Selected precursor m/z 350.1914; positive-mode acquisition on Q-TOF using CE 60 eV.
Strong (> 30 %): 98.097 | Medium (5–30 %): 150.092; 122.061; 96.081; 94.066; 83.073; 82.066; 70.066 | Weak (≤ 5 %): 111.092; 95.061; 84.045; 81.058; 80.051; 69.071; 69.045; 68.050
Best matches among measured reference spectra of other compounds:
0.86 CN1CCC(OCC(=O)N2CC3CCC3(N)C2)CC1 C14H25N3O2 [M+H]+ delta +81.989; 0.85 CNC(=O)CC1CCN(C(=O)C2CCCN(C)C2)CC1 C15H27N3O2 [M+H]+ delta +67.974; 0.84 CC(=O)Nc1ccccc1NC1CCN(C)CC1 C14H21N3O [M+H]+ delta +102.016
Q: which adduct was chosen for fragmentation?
[M+H]+
Chemical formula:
C15H28FN3O3S
Which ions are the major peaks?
122.061 C7H8NO+, 98.097 C6H12N+, 96.081 C6H10N+, 83.073 C5H9N+, 82.066 C5H8N+, 70.066 C4H8N+
Present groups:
lactam; tertiary amine; sulfonamide; piperidine
What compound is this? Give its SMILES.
CN1CCC(N2CC(NS(=O)(=O)CC(C)(C)CF)CC2=O)CC1
